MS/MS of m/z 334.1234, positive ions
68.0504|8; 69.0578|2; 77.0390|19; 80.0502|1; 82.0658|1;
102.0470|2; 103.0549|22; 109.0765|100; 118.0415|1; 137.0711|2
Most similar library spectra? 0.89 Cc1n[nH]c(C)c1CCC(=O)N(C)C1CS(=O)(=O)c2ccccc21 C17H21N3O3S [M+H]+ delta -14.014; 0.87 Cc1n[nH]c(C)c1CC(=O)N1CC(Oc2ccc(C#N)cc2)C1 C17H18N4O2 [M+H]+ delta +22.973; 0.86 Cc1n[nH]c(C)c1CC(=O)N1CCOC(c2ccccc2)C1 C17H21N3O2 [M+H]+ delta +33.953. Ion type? [M+H]+. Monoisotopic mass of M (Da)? 333.1147. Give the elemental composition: C16H19N3O3S. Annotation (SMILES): Cc1n[nH]c(C)c1CC(=O)N(C)C1CS(=O)(=O)c2ccccc21. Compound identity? 2-(3,5-dimethyl-1H-pyrazol-4-yl)-N-(1,1-dioxo-2,3-dihydro-1lambda6-benzothiophen-3-yl)-N-methylacetamide. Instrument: Bruker timsTOF Pro 2. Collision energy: 60 eV. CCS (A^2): 181.3.
